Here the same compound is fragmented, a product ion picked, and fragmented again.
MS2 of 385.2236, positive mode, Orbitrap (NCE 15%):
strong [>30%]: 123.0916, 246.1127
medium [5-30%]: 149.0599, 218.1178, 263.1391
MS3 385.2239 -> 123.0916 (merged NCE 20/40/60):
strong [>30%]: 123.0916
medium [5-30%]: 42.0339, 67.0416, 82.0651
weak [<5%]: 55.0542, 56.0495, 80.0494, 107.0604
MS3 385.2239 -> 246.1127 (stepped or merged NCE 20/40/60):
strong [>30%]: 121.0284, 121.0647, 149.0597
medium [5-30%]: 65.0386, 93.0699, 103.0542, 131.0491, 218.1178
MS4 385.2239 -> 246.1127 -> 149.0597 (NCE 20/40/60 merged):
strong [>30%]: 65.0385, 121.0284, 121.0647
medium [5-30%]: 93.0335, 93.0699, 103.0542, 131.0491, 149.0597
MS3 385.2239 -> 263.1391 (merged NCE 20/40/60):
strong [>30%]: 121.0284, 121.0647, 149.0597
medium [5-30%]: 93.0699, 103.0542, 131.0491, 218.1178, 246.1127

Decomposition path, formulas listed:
C21H29N4O3+ -(C14H18N2O3)-> C7H11N2+
C21H29N4O3+ -(C7H13N3)-> C14H16NO3+ -(C5H7NO)-> C9H9O2+
C21H29N4O3+ -(C7H10N2)-> C14H19N2O3+
adduct: [M+H]+
formula: C21H28N4O3
smiles: CCOc1ccccc1C(=O)N1CCCC1C(=O)NC(C)c1cn(C)nc1C
